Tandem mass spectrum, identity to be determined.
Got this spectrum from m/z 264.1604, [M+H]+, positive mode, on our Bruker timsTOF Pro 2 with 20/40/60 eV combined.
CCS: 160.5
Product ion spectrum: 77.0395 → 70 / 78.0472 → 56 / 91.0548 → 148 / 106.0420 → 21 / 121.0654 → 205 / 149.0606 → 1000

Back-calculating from [M+H]+, 264.1604 - 1.0073 yields a neutral mass of 263.1531 Da.
Accurate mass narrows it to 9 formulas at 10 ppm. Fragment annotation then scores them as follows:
C8H21N7OS +1.1 ppm, 70%
C15H21NO3 +3.7 ppm, 100%
C13H18FN5 -5.7 ppm, 33%
C10H22ClN5O +7.0 ppm, 68%
C8H18FN7O2 +9.6 ppm, 72%
Formula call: C15H21NO3 | +3.7 ppm | RDBE 6
Peak-by-peak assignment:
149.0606 C9H9O2+, loss of C6H13NO
121.0654 C8H9O+, loss of C7H13NO2
91.0548 C7H7+, loss of C8H15NO3
78.0472 C6H6+, loss of C9H16NO3
77.0395 C6H5+, loss of C9H17NO3; phenyl
Putative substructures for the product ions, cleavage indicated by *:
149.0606 *C(=O)c1ccc(OC)cc1C
121.0654 *c1ccc(OC)cc1C
91.0548 *c1ccc(*)c(C)c1
The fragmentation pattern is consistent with COCC1CCC1NC(=O)c1ccc(OC)cc1C, formula C15H21NO3.
